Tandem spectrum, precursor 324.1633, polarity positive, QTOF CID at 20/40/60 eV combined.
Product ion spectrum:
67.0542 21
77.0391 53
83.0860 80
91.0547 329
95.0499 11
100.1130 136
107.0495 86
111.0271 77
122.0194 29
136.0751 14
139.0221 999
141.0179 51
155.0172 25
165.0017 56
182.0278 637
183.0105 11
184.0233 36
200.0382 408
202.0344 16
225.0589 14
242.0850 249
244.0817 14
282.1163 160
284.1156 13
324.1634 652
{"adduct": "[M+H]+", "neutral_mass": "323.1555", "precursor_ion": "C17H26NO3S+", "fragments": "200.0382 C8H10NO3S+; 182.0278 C8H8NO2S+; 139.0221 C7H7OS+", "formula": "C17H25NO3S", "rdbe": "6", "name": "N-[(1-methylcyclobutyl)methyl]-2-[4-(propane-2-sulfonyl)phenyl]acetamide", "smiles": "CC(C)S(=O)(=O)c1ccc(CC(=O)NCC2(C)CCC2)cc1"}
